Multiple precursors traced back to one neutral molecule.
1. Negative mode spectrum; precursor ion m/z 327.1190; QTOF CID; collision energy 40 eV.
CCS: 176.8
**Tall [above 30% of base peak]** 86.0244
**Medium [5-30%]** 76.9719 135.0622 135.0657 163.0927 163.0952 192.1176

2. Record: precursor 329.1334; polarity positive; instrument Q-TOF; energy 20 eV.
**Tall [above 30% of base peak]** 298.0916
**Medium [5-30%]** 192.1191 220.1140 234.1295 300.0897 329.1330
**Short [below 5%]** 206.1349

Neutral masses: 328.1263 from 327.1190 as [M-H]-; 328.1261 from 329.1334 as [M+H]+.
FORMULA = C15H21FN2O3S
FRAGMENTS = from the [M+H]+ precursor, 298.0916 C14H17FNO3S+; 234.1295 C14H17FNO+; 220.1140 C13H15FNO+; 206.1349 C13H17FN+; 192.1191 C12H15FN+
SMILES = CNS(=O)(=O)CC(=O)N1CCC(Cc2ccccc2F)CC1
